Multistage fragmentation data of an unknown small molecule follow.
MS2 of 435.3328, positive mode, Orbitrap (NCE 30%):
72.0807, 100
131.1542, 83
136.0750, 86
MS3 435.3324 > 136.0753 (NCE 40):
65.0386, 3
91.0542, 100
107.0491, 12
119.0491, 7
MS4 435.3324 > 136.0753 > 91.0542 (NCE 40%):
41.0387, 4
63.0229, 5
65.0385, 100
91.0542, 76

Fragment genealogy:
C24H43N4O3+ -(C16H33N3O2)-> C8H10NO+ -(CH3NO)-> C7H7+
What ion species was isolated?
[M+H]+
From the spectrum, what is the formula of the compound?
C24H42N4O3
Compound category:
Amino acids, peptides, and analogues
Structure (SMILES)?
c1(CC(NC(=O)CCC)C(=O)NCCCCCCCNCCCCN)ccc(O)cc1
Can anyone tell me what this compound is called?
Philanthotoxin-74
